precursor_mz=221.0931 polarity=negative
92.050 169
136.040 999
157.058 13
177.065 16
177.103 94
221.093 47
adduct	[M-H]-
candidate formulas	C11H14N2O3 (-0.3 ppm), C9H16F2N2S (+0.7 ppm), C6H15ClN6O (+3.6 ppm)
formula	C11H14N2O3
fragments	177.103 C10H13N2O-, 136.040 C7H6NO2-, 92.050 C6H6N-
neutral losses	CO2 (carbon dioxide) to 177.103
smiles	CC(C)NC(=O)Nc1cccc(C(=O)O)c1
instrument	Orbitrap ID-X
collision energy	NCE 20
